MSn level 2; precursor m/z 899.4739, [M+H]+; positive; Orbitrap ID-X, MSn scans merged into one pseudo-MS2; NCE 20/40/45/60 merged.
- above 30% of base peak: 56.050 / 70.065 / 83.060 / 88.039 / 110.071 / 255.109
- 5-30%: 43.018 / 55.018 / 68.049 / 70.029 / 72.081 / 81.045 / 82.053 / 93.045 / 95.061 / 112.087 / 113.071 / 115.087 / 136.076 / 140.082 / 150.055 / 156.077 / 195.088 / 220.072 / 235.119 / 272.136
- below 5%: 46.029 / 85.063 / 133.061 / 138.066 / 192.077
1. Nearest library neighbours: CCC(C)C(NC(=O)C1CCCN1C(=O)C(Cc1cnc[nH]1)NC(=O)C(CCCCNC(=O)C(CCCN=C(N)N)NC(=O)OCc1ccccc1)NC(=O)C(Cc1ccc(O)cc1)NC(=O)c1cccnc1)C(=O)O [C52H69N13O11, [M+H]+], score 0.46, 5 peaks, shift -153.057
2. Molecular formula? C41H62N12O11
3. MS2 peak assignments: 255.109 C10H15N4O4+; 110.071 C5H8N3+; 83.060 C4H7N2+
4. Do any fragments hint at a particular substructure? 136.076 = tyrosine immonium, 110.071 = histidine immonium, 72.081 = valine immonium, 70.065 = pyrrolinium (proline/pyrrolidine immonium)
5. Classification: Carboxylic acids and derivatives / Amino acids, peptides, and analogues
6. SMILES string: C(c1cnc[nH]1)C(NC(=O)C(NC(=O)C(Cc1ccc(O)cc1)NC(=O)C(NC(=O)C(CCCN=C(N)N)NC(=O)C(N)CC(=O)O)C(C)C)C(C)CC)C(=O)N1CCCC1C(=O)O
7. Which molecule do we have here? Angiotensin (1-7)
